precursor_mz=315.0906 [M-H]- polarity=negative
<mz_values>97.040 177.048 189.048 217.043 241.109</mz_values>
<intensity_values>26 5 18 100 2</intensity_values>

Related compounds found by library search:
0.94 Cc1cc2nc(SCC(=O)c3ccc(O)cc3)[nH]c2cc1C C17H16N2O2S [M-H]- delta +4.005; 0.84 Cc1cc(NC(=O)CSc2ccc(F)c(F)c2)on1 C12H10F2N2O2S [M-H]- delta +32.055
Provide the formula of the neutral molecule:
C15H16N4O2S
MS2 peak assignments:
217.043 C11H9N2OS-, 189.048 C10H9N2S-, 177.048 C9H9N2S-, 97.040 C4H5N2O-
DBE:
10
Please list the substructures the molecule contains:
amide, thioether, benzene ring, imidazole
Top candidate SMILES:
Cc1cc(NC(=O)CSc2nc3cc(C)c(C)cc3[nH]2)no1
MS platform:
Orbitrap ID-X
CE:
NCE 30%
